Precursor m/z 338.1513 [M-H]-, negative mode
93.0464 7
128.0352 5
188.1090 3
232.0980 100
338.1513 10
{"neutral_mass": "339.1583", "candidate_formulas": "C19H21N3O3 (+0.8 ppm), C14H21F4N3O2 (+4.7 ppm), C7H18F5N9O (+9.2 ppm); 45 CHNOPSFCl formulas within 10 ppm", "formula": "C19H21N3O3", "fragments": "188.1090 C12H14NO-; 93.0464 C5H5N2-", "smiles": "O=C(Nc1cnccc1CO)C1CC(=O)N(CCc2ccccc2)C1", "name": "N-[4-(hydroxymethyl)pyridin-3-yl]-5-oxo-1-(2-phenylethyl)pyrrolidine-3-carboxamide", "instrument": "Bruker timsTOF Pro 2", "collision_energy": "20/40/60 eV combined", "ccs": "185.3"}
